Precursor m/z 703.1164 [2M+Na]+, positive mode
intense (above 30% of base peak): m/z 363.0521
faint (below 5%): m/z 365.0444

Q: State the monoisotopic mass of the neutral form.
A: 340.0630
Q: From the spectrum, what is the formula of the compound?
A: C16H12N4O3S
Q: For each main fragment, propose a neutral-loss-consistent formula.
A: 363.0521 C16H12N4NaO3S+
Q: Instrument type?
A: Bruker timsTOF Pro 2
Q: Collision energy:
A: 20 eV
Q: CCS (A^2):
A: 249.7
